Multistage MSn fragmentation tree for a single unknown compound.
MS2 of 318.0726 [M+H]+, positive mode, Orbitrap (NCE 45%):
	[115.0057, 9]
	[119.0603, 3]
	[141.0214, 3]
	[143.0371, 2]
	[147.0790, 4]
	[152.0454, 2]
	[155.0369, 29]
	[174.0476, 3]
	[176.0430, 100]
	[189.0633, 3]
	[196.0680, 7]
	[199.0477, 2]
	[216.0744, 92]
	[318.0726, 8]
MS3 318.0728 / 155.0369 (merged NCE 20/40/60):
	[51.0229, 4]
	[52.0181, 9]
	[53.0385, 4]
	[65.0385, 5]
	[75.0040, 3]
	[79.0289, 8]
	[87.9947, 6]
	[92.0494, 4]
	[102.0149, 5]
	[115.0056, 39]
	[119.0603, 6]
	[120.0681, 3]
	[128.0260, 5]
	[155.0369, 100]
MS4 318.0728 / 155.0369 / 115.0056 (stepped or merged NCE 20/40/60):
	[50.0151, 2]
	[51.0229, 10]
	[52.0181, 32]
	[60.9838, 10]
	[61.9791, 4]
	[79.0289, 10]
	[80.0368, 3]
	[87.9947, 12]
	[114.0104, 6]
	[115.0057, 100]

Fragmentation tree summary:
C12H12ClF3N5+, minus C5H4F3N3 gives C7H8ClN2+, minus C3H4 gives C4H4ClN2+
FORMULA	C12H11ClF3N5
SMILES	n1cnc(N2CC(Cn3cc(Cl)cn3)C2)cc1C(F)(F)F
